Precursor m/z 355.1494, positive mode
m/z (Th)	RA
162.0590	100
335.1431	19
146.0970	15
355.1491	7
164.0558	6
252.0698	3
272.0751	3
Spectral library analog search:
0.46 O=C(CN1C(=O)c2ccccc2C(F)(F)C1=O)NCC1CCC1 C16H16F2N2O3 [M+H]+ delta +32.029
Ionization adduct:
[M+H]+
Possible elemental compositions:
C17H23FN2O3S (+2.2 ppm), C25H22S (-5.9 ppm), C10H24ClN8O2P (-7.7 ppm), C14H25ClF2N4S (-10.0 ppm); 77 CHNOPSFCl formulas within 10 ppm
Write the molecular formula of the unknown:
C17H23FN2O3S
State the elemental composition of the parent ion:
C17H24FN2O3S+
Formula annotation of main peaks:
335.1431 C17H23N2O3S+; 162.0590 C6H12NO2S+; 146.0970 C10H12N+
SMILES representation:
C(=O)(C1CCCCN1S(C)(=O)=O)N1CCC(F)(c2ccccc2)C1
Which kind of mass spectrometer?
Bruker timsTOF Pro 2
CE:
20 eV
Collision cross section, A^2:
181.0
